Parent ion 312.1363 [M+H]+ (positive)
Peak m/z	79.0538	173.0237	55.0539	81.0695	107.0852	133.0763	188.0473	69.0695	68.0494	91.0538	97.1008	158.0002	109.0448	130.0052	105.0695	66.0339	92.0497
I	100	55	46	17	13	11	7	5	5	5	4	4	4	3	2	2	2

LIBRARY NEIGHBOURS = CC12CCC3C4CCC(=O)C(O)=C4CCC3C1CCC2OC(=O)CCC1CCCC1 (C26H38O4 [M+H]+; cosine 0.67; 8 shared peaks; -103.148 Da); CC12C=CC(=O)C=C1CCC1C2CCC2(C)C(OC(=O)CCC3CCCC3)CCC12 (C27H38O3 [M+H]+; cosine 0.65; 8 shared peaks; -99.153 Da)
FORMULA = C16H22ClNO3
SMILES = COc1cc(NC(=O)CCC2CCCC2)c(OC)cc1Cl
INSTRUMENT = Orbitrap ID-X
COLLISION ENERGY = NCE 60%
